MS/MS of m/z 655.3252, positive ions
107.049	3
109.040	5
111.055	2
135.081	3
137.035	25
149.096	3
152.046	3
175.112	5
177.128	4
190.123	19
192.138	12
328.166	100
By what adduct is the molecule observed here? [2M+H]+. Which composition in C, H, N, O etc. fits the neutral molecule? C18H21N3O3. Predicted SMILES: CCOc1ccc(C2CCCN2C(=O)Cn2cccnc2=O)cc1. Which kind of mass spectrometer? Bruker timsTOF Pro 2. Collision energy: stepped 20/40/60 eV. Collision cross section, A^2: 255.9.
